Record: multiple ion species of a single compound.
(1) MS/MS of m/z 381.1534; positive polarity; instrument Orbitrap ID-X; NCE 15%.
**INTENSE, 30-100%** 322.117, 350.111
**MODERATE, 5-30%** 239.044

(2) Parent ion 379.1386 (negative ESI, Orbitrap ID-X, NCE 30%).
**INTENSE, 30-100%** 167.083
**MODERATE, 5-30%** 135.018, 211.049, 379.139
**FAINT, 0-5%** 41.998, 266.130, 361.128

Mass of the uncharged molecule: 380.1461 from 381.1534 as [M+H]+, 380.1459 from 379.1386 as [M-H]-.
FORMULA: C18H19F3N4O2
FRAGMENTS: from the [M-H]- precursor, 211.049 C10H6F3N2-; 167.083 C8H11N2O2-; 135.018 C4H2F3N2-
SMILES: CNC(=O)C1(NC(=O)c2cccc(-n3nccc3C(F)(F)F)c2)CCCC1
